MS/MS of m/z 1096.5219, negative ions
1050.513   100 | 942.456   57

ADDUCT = [M+HCOO]-
FORMULA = C52H69N13O11
FRAGMENTS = 1050.513 C52H68N13O11-
CLASS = Carboxylic acids and derivatives / Amino acids, peptides, and analogues
SMILES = CCC(C)C(NC(=O)C1CCCN1C(=O)C(Cc1cnc[nH]1)NC(=O)C(CCCCNC(=O)C(CCCN=C(N)N)NC(=O)OCc1ccccc1)NC(=O)C(Cc1ccc(O)cc1)NC(=O)c1cccnc1)C(=O)O
INSTRUMENT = Orbitrap ID-X
COLLISION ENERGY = NCE 20
